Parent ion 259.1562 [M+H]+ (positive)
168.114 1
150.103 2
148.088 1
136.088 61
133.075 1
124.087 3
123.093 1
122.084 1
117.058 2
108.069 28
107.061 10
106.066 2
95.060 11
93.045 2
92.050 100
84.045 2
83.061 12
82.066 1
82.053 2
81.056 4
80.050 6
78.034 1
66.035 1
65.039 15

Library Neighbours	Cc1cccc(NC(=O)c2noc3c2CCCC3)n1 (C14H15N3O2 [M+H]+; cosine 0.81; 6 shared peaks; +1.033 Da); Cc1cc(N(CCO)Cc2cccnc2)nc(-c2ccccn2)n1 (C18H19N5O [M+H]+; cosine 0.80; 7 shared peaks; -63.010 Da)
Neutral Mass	258.1481
Formula	C14H18N4O
Fragments	136.088 C7H10N3+; 108.069 C6H8N2+; 107.061 C6H7N2+; 95.060 C5H7N2+; 92.050 C6H6N+; 80.050 C5H6N+
Smiles	n1c(C)cc(N(CCO)Cc2cccnc2)nc1C
Instrument	Bruker timsTOF Pro 2
Collision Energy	60 eV
Ccs	162.9
